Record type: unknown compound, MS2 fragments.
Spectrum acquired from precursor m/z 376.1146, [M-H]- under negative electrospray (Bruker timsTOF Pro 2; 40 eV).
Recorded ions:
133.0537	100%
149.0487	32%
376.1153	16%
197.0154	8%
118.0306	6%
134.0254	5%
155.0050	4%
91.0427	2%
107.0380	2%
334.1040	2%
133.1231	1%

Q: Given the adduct [M-H]-, what is the neutral mass? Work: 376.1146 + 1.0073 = 377.1219 Da.
Accurate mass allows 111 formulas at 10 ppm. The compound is C18H20FN3O3S (+2.5 ppm, 10 rings plus double bonds).
Formulas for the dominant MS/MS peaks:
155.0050 C6H5NO2S-, loss of C12H14FN2O
133.0537 C8H7NO-, loss of C10H12FN2O2S
The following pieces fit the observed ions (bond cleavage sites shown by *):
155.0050 *Nc1ccc(S(*)(=O)=O)cc1
133.0537 *c1ccc(NC(C)=O)cc1
Assigned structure CC(=O)Nc1ccc(S(=O)(=O)N2CCN(c3ccccc3F)CC2)cc1; molecular formula C18H20FN3O3S.
